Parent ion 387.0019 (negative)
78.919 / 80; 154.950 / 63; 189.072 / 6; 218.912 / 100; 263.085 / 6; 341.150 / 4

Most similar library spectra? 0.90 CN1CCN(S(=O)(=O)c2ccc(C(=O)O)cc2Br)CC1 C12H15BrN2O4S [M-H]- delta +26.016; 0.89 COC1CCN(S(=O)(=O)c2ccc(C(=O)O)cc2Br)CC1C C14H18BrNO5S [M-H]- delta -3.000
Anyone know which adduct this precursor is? [M-H]-
Monoisotopic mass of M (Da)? 388.0092
Formula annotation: C14H17BrN2O4S
What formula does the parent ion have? C14H16BrN2O4S-
List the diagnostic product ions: 78.919 = bromide
Tentative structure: O=C(O)c1ccc(S(=O)(=O)N2CCN(C3CC3)CC2)c(Br)c1
MS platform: Bruker timsTOF Pro 2
Collision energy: 40 eV
Collision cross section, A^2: 195.3
